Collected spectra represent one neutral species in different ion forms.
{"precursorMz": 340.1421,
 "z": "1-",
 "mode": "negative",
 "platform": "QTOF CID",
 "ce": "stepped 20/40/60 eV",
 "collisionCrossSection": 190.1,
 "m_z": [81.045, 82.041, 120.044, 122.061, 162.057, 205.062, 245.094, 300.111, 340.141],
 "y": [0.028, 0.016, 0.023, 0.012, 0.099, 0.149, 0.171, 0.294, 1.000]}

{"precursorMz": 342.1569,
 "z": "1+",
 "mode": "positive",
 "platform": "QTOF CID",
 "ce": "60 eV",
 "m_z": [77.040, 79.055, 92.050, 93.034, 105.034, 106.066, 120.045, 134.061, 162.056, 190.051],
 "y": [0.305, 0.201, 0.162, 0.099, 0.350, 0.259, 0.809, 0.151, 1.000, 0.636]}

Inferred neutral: 341.1494 from 340.1421 as [M-H]-; 341.1496 from 342.1569 as [M+H]+
Formula	C17H19N5O3
Fragments	from the [M+H]+ precursor, 190.051 C10H8NO3+, 162.056 C9H8NO2+, 120.045 C7H6NO+, 105.034 C7H5O+, 77.040 C6H5+
Smiles	Cc1nnc(CNC(=O)c2ccc3c(c2)N(C)C(=O)CO3)n1C1CC1
